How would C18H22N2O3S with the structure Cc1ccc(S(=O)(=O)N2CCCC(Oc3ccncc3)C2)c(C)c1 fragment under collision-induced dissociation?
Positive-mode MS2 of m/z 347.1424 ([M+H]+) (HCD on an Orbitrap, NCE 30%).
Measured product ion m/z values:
252.1049 (100, C13H18NO2S+), 169.0313 (50, C8H9O2S+), 198.0579 (43, C9H12NO2S+), 123.0798 (8), 82.0647 (8, C5H8N+), 133.0755 (8, C8H9N2+), 105.0696 (6, C8H9+), 226.0789 (4)
